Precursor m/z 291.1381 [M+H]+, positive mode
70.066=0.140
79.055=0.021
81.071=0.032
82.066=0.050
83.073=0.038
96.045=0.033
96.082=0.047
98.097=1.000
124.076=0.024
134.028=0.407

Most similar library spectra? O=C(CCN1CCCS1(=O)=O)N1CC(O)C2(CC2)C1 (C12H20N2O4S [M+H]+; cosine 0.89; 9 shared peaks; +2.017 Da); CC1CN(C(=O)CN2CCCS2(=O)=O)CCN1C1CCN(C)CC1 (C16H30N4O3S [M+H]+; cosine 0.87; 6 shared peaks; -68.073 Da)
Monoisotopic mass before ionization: 290.1300
Assigned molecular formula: C12H22N2O4S
What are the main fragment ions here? 134.028 C4H8NO2S+; 98.097 C6H12N+; 96.082 C6H10N+; 96.045 C5H6NO+; 83.073 C5H9N+; 82.066 C5H8N+; 81.071 C6H9+; 70.066 C4H8N+
Anyone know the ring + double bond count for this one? 3
Title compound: 2-[3-(3-hydroxy-3-methylpiperidin-1-yl)-3-oxopropyl]-1lambda6,2-thiazolidine-1,1-dione
Structure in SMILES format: CC1(O)CCCN(C(=O)CCN2CCCS2(=O)=O)C1
Which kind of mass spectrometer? Bruker timsTOF Pro 2
Collision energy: 60 eV
